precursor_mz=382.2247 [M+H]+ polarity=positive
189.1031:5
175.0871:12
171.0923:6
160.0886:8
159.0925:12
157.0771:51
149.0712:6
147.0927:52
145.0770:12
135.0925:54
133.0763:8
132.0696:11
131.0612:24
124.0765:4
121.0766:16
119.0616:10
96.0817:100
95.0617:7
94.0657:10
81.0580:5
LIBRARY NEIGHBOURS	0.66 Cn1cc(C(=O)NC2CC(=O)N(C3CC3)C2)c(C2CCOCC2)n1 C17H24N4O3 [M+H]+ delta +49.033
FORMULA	C21H27N5O2
FRAGMENTS	157.0771 C10H9N2+, 147.0927 C9H11N2+, 135.0925 C8H11N2+, 131.0612 C8H7N2+, 96.0817 C6H10N+
SMILES	Cc1cnn(C2CCN(CC(=O)N3c4ccccc4NC(=O)CC3C)CC2)c1
INSTRUMENT	Bruker timsTOF Pro 2
COLLISION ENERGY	60 eV
CCS	195.3
